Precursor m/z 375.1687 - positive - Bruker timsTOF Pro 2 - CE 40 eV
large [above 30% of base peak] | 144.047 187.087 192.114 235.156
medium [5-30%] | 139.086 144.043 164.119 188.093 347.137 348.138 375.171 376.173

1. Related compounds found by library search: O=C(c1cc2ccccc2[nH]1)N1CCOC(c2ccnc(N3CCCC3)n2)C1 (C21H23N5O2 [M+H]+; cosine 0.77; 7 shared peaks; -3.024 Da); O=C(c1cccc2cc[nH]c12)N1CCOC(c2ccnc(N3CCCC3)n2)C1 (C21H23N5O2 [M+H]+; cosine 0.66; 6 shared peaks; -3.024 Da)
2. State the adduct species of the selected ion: [M+Na]+
3. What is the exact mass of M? 352.1787
4. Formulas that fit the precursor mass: C12H26FN6O3P (+1.9 ppm), C21H24N2O3 (+2.2 ppm), C14H29N2O6P (+9.0 ppm); 47 CHNOPSFCl formulas within 10 ppm
5. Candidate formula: C21H24N2O3
6. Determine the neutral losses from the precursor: C2H4 (ethylene) to 347.137
7. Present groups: amide; methoxy; benzene ring
8. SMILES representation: C(C(=O)NCc1cccc(NC(=O)C2CCC2)c1)c1ccccc1OC
